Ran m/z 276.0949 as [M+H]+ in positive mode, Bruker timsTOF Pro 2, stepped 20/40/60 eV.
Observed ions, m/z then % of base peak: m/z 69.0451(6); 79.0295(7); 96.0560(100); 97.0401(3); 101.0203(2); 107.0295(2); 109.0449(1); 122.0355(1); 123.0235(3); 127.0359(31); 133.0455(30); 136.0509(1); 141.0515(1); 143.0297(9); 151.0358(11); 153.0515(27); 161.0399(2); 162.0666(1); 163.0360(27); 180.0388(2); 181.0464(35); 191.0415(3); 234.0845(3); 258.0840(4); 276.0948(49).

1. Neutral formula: C14H11F2N3O
2. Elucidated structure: c1c(F)ccc(C2CC2C(=O)Nc2cnccn2)c1F
